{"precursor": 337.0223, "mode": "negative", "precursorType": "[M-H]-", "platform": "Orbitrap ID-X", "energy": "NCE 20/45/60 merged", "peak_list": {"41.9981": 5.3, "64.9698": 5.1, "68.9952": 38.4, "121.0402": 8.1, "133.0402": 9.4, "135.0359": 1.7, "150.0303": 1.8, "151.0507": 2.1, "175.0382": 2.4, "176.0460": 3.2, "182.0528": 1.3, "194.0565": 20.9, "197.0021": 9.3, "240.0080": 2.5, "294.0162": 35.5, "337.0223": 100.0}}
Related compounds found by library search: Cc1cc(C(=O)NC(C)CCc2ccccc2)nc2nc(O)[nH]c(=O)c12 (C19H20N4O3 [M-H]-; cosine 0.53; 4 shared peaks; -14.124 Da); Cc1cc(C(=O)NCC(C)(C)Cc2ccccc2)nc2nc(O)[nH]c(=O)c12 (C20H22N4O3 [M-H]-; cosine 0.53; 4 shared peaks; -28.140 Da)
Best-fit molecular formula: C10H9F3N4O4S
Annotate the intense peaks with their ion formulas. 176.0460 C8H6N3O2-, 68.9952 CF3-, 64.9698 HO2S-, 41.9981 CNO-
Loss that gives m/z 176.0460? C2H2F3NO2S
Structure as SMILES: Cn1c(=O)[nH]c(=O)c2cc(S(=O)(=O)NCC(F)(F)F)cnc21
